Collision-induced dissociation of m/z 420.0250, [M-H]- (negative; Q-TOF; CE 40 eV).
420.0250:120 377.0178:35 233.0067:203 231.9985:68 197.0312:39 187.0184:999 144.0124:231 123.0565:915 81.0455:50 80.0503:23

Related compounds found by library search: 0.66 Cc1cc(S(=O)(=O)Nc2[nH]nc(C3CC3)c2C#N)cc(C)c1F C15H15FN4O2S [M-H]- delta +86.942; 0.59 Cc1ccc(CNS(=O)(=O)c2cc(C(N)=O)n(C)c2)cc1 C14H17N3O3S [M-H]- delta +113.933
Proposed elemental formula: C18H16ClN3O3S2
Can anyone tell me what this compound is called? 4-({2-[(4-chlorophenyl)sulfanyl]phenyl}sulfamoyl)-1-methyl-1H-pyrrole-2-carboxamide
Best-matching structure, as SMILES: Cn1cc(S(=O)(=O)Nc2ccccc2Sc2ccc(Cl)cc2)cc1C(N)=O
